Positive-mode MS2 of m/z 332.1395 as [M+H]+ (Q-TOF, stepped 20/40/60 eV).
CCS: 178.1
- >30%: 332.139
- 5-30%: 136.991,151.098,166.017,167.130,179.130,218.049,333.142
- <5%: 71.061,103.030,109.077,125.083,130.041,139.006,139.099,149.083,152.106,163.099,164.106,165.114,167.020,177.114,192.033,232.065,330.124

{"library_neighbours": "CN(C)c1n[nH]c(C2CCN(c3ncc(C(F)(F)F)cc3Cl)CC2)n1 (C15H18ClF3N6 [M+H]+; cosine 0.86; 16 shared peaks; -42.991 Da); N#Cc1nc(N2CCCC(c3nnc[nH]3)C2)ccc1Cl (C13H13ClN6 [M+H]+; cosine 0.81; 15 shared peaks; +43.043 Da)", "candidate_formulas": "C13H22F4NO2P (-0.6 ppm), C15H18ClN7 (+3.0 ppm), C14H28Cl2FNS (+5.6 ppm), C12H24ClF2N3OS (+7.7 ppm), C17H21N3O2S (-9.7 ppm); 55 CHNOPSFCl formulas within 10 ppm", "formula": "C15H18ClN7", "name": "5-chloro-6-{4-[3-(dimethylamino)-1H-1,2,4-triazol-5-yl]piperidin-1-yl}pyridine-3-carbonitrile", "smiles": "CN(C)c1n[nH]c(C2CCN(c3ncc(C#N)cc3Cl)CC2)n1"}
